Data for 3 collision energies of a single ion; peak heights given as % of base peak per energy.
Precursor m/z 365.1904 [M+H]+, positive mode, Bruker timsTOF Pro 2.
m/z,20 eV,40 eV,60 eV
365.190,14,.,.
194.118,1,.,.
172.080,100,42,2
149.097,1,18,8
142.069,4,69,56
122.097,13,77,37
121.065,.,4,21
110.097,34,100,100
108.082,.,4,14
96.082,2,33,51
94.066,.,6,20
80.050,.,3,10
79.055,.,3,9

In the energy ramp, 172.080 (C8H14NOS+) starts as the base peak and 110.097 (C7H12N+) ends as it.
- Main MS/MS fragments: 172.080 C8H14NOS+, 149.097 C10H13O+, 142.069 C7H12NS+, 122.097 C8H12N+, 110.097 C7H12N+, 108.082 C7H10N+, 96.082 C6H10N+, 94.066 C6H8N+
- Determine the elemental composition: C19H28N2O3S
- Enter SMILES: C1C2(CCCN2)CCCS1(=O)=NC(=O)C(C)(C)c1cccc(OC)c1
